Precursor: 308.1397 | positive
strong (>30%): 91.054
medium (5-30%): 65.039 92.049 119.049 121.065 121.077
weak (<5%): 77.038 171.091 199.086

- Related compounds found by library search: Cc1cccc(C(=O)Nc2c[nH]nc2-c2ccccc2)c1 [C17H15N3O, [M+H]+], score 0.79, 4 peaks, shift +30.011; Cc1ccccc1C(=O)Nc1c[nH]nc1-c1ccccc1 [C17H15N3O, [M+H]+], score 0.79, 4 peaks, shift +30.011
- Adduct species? [M+H]+
- Formulas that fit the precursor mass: C18H17N3O2 (+1.1 ppm), C10H18F5N3O2 (+1.6 ppm), C8H15F2N9O2 (+2.4 ppm), C10H22ClN7S (-7.1 ppm), C14H13N9 (+9.9 ppm); 31 CHNOPSFCl formulas within 10 ppm
- Which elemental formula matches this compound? C18H17N3O2
- Main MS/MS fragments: 121.065 C8H9O+, 92.049 C6H6N+, 91.054 C7H7+
- Write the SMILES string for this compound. N#CCCN(Cc1ccccn1)C(=O)C1Cc2ccccc2O1
- MS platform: Bruker timsTOF Pro 2
- Energy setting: 60 eV
- Collision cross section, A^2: 168.2
